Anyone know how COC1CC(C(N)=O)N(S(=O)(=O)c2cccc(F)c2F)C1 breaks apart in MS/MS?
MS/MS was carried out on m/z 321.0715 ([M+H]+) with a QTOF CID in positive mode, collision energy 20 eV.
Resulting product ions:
m/z:244.025 | height:150; m/z:276.050 | height:1000; m/z:321.071 | height:28
